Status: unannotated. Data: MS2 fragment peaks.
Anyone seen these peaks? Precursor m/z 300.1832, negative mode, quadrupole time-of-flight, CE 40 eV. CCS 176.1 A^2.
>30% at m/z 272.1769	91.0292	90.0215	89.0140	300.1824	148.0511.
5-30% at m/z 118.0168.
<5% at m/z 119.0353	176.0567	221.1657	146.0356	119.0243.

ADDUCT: [M-H]-
FORMULA: C16H23N5O
SMILES: c1cc(C(=O)N(C)C2CCCC2C(C)(C)C)nc2nn[nH]c12
